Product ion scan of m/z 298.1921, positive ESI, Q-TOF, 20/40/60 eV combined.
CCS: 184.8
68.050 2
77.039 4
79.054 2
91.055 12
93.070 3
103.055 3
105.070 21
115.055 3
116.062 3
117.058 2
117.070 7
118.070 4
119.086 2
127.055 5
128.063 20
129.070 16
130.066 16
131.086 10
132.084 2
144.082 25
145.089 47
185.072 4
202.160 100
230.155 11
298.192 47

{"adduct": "[M+H]+", "formula": "C18H23N3O", "smiles": "c1cc(Cn2ccnc2)ccc1C(=O)N(CC(C)C)C1CC1"}
